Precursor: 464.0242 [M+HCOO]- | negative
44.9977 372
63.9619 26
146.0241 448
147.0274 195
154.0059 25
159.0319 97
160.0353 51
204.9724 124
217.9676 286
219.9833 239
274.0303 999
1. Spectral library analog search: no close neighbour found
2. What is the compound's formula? C16H18ClNO6S2
3. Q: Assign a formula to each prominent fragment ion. 274.0303 C11H13ClNO3S-; 219.9833 C7H7ClNO3S-; 217.9676 C7H5ClNO3S-; 204.9724 C7H6ClO3S-
4. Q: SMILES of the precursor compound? O=S(=O)(c1ccc(OC)c(Cl)c1)N1CCC(S(=O)(=O)Cc2ccco2)C1
5. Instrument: Orbitrap ID-X
6. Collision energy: NCE 60
